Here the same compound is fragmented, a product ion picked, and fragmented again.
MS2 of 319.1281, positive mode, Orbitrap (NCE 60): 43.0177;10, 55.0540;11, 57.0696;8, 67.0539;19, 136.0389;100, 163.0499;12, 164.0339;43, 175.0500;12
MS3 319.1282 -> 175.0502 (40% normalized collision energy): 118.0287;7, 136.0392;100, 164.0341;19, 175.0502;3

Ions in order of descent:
C16H19N2O5+ -(C7H12O3)-> C9H7N2O2+
Q: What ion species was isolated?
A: [M+H]+
Q: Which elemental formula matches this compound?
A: C16H18N2O5
Q: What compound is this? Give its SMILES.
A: O=C(O)CCN(C(=O)c1nccc2occc12)C1CCOCC1
